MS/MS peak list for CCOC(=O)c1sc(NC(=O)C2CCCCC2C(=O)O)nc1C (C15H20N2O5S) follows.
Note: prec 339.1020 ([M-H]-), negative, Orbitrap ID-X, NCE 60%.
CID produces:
Major (above 30% of base peak) at m/z 111.002,138.997.
Moderate (5-30%) at m/z 97.970,185.039.
Minor (below 5%) at m/z 65.014,83.991.
